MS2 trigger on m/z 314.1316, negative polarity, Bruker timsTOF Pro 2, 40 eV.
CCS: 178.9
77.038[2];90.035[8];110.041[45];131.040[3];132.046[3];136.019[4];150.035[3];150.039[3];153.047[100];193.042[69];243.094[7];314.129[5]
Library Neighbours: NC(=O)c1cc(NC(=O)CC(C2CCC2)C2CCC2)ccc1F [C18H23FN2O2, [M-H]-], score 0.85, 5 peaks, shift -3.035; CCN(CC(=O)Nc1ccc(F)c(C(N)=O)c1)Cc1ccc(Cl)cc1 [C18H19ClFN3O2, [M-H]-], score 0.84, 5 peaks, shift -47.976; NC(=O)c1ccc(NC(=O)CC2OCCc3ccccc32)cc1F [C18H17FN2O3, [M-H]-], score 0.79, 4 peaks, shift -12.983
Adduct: [M-H]-
Neutral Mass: 315.1383
Formula: C17H18FN3O2
Fragments: 243.094 C14H12FN2O-; 193.042 C9H6FN2O2-; 153.047 C7H6FN2O-; 110.041 C6H5FN-; 90.035 C6H4N-
Smiles: C(C)N(CC(=O)Nc1ccc(F)c(C(N)=O)c1)c1ccccc1
